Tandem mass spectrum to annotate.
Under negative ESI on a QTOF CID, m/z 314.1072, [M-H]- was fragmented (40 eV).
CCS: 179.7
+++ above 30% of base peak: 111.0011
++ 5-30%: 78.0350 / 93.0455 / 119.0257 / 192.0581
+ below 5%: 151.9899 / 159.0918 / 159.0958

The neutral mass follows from [M-H]- as 314.1072 + 1.0073 = 315.1145 Da.
At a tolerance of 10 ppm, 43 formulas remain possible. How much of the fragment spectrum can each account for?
C12H15F2N5O3 +0.6 ppm, 100%
C13H19FN3O3P -1.0 ppm, 100%
C17H18ClN3O +2.0 ppm, 100%
C16H18N3O2P +2.6 ppm, 100%
Fragment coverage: C17H18ClN3O equals C12H15F2N5O3. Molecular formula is C17H18ClN3O (+2.0 ppm, RDBE 10).
Key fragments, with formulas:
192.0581 C11H11ClN-, loss of C6H6N2O
119.0257 C6H3N2O-, loss of C11H14ClN
111.0011 C6H4Cl-, loss of C11H13N3O
93.0455 C5H5N2-, loss of C12H12ClNO
78.0350 C5H4N-, loss of C12H13ClN2O
Fragment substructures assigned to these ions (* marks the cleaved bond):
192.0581 *N1CCCCC1c1ccc(Cl)cc1
119.0257 *C(=O)Nc1ccncc1
111.0011 *c1ccc(Cl)cc1
93.0455 *Nc1ccncc1
Everything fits O=C(Nc1ccncc1)N1CCCCC1c1ccc(Cl)cc1, a C17H18ClN3O molecule.
Isomeric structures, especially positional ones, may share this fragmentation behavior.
